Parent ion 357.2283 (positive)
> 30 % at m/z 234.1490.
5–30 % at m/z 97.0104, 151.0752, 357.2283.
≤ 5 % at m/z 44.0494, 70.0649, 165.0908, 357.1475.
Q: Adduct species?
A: [M+H]+
Q: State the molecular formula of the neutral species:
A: C20H28N4O2
Q: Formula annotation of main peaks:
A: 234.1490 C14H20NO2+; 151.0752 C9H11O2+; 70.0649 C4H8N+
Q: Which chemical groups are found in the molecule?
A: methoxy; tertiary amine; benzene ring; piperidine; pyrimidine
Q: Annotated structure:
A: COc1cc(CN2CCCC(N(C)c3ncc(C)cn3)C2)cc(OC)c1
Q: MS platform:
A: Orbitrap ID-X
Q: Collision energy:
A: NCE 30%
